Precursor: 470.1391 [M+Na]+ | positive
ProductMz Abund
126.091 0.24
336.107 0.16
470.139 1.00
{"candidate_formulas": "C15H25ClF3N5O5 (+0.6 ppm), C21H26ClN5O2S (+0.7 ppm), C24H27F2NOS2 (-0.7 ppm), C18H27ClFN5O3S (-1.9 ppm), C25H23FN3O2P (-2.9 ppm); 108 CHNOPSFCl formulas within 5 ppm", "formula": "C21H26ClN5O2S", "smiles": "O=C(NCCCN1CCCC1=O)c1csc(N2CCN(c3ccc(Cl)cc3)CC2)n1", "name": "2-[4-(4-chlorophenyl)piperazin-1-yl]-N-[3-(2-oxopyrrolidin-1-yl)propyl]-1,3-thiazole-4-carboxamide", "instrument": "Orbitrap ID-X", "collision_energy": "NCE 45%"}
